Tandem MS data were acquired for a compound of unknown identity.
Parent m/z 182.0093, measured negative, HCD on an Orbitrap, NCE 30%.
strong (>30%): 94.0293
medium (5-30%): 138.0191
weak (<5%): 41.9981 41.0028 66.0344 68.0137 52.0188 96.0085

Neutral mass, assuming [M-H]-: 182.0093 + 1.0073 = 183.0166 Da.
Against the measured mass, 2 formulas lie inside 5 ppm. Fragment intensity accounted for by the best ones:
C5H7F2NO2S +0.1 ppm, 100%
C7H5NO5 -1.1 ppm, 100%
Result: C7H5NO5 (-1.1 ppm, RDBE 6). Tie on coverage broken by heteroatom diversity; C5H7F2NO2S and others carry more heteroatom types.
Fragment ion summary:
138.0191 C6H4NO3-, loss of carbon dioxide (CO2)
94.0293 C5H4NO-, loss of C2O4
Cleaved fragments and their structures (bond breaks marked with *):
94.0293 *c1cc(=O)cc(*)[nH]1
State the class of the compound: Organoheterocyclic compounds > Pyridines and derivatives > Pyridinecarboxylic acids and derivatives
Top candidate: Chelidamic acid, C7H5NO5, SMILES O=C(O)c1cc(=O)cc(C(=O)O)[nH]1
Exact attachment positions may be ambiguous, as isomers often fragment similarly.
